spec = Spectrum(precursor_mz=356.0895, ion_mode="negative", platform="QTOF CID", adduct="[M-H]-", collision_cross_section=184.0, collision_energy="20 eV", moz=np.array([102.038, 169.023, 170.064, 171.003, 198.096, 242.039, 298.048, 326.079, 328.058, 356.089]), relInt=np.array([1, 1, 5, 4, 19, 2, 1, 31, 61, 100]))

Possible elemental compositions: C10H20F5N3OS2 (-0.1 ppm), C17H21ClFNO2S (+0.6 ppm), C20H20ClNOS (+3.8 ppm), C12H19ClF3N5S (-9.5 ppm); 101 CHNOPSFCl formulas within 10 ppm
Assigned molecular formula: C17H21ClFNO2S
Which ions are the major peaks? 328.058 C15H16ClFNO2S-; 326.079 C16H18ClFNOS-; 198.096 C10H16NOS-; 171.003 C8H5ClFO-; 170.064 C8H12NOS-
Enter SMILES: CCSC1(CNC(=O)C2CCOC2c2ccc(Cl)c(F)c2)CC1
